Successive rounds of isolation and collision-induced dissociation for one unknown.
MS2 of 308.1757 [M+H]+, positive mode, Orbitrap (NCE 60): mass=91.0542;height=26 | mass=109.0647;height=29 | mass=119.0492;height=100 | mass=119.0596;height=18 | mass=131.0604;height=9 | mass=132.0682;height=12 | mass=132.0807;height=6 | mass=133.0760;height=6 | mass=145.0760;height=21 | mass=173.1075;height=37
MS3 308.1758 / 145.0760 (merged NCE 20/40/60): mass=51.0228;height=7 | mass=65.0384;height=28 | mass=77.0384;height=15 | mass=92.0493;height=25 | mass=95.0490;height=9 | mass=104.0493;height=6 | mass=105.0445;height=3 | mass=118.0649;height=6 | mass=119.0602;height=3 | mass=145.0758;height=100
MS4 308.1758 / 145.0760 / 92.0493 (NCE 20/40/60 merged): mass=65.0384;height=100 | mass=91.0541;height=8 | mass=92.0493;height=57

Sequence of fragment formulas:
C19H22N3O+, minus C10H13NO gives C9H9N2+, minus C3H3N gives C6H6N+
Question: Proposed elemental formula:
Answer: C19H21N3O
Question: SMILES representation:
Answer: CCCn1c(CNC(=O)c2cccc(C)c2)nc2ccccc21
